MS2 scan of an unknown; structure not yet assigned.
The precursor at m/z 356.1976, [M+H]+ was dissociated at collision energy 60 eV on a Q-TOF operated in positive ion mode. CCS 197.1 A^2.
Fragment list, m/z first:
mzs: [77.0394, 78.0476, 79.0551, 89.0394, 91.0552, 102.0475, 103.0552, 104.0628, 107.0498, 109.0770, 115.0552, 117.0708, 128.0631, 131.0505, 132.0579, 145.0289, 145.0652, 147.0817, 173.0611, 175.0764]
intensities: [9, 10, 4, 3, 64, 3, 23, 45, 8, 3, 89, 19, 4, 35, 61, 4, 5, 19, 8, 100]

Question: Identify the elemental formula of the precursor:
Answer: C20H26N3O3+
Question: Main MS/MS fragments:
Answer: 175.0764 C11H11O2+; 132.0579 C7H6N3+; 131.0505 C9H7O+; 117.0708 C9H9+; 115.0552 C9H7+; 104.0628 C8H8+; 103.0552 C8H7+; 91.0552 C7H7+
Question: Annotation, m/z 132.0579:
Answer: C7H6N3+
Question: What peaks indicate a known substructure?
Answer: 91.0552 = benzyl/tropylium; 77.0394 = phenyl
Question: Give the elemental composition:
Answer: C20H25N3O3
Question: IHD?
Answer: 10
Question: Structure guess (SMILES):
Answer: c1c(C(=O)NC2CCOC2c2cnn(C)c2C)ccc(OC)c1C1CC1
